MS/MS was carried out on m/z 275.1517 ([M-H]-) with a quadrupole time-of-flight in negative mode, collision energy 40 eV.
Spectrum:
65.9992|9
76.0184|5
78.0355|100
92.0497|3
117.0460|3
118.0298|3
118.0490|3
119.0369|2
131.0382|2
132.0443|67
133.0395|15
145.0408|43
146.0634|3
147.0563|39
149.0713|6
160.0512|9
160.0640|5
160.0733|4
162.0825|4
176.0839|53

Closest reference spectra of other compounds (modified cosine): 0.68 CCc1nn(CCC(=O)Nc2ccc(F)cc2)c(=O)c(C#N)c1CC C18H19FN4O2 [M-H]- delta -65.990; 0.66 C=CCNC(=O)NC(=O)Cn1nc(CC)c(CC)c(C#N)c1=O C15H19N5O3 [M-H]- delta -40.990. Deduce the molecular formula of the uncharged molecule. C14H20N4O2. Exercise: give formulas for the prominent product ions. 176.0839 C9H10N3O-, 145.0408 C8H5N2O-, 132.0443 C8H6NO-. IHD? 7. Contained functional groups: amide, nitrile. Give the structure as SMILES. c1(C#N)c(CC)c(CC)nn(CCCNC(C)=O)c1=O.
